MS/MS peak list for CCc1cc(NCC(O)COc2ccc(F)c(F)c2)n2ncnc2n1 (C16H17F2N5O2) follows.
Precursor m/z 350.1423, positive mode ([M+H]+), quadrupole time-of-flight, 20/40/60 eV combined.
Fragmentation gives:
# major
350.144
# moderate
177.102 204.125 176.095 148.076 123.071 149.080 164.095
# minor
150.090 202.109 122.072 175.099
Collision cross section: 178.9
